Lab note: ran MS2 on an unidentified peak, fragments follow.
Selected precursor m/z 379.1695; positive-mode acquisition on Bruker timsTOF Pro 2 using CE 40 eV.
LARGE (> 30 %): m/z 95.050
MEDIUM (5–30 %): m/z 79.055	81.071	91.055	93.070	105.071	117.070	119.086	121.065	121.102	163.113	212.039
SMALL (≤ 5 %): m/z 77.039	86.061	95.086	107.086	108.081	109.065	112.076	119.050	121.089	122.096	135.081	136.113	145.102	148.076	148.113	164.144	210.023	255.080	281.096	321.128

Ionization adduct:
[M+H]+
Precursor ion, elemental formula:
C19H27N2O4S+
Assign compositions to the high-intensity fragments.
212.039 C9H10NO3S+, 163.113 C11H15O+, 121.102 C9H13+, 121.065 C8H9O+, 119.086 C9H11+, 95.050 C6H7O+, 93.070 C7H9+, 91.055 C7H7+
Lost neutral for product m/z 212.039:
C10H17NO
Elemental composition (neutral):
C19H26N2O4S
DBE:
8
Notes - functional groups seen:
tertiary amine, sulfonamide, benzene ring, furan
Identify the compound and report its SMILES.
Cc1ccc(C2CCCCCN2CCOc2ccc(S(N)(=O)=O)cc2)o1
